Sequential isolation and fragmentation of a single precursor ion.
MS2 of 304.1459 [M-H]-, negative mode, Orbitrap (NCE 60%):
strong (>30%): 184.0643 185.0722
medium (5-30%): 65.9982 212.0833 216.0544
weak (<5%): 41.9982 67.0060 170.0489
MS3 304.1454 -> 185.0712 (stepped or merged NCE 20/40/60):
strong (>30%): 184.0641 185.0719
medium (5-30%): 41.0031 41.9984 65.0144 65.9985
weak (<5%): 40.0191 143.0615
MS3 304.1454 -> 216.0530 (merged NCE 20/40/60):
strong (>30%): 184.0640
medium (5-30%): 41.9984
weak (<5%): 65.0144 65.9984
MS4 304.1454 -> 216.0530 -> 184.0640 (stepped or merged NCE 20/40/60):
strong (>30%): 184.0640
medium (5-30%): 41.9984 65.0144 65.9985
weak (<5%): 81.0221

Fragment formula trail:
C19H18N3O- -(C8H9N)-> C11H9N2O-
FORMULA	C19H19N3O
SMILES	CN(Cc1ccccc1)Cc1cc(=O)nc(-c2ccccc2)[nH]1
